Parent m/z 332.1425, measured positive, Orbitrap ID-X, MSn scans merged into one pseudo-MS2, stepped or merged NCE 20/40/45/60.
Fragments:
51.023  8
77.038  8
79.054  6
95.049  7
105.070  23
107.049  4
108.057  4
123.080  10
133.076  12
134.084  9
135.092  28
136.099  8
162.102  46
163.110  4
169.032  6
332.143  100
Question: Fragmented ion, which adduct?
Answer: [M+H]+
Question: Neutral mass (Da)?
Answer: 331.1354
Question: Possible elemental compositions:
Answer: C17H21N3O2S (-0.7 ppm), C10H21N9S2 (-2.7 ppm), C19H22ClNO2 (+4.0 ppm); 26 CHNOPSFCl formulas within 5 ppm
Question: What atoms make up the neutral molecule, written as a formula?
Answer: C17H21N3O2S
Question: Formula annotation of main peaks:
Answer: 162.102 C9H12N3+, 135.092 C8H11N2+, 134.084 C8H10N2+, 133.076 C8H9N2+, 105.070 C8H9+
Question: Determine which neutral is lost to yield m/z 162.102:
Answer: C8H10O2S
Question: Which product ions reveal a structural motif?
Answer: 77.038 = phenyl
Question: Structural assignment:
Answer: Cc1ccc(C)c(S(=O)(=O)N2CCn3nc4c(c3C2)CCC4)c1
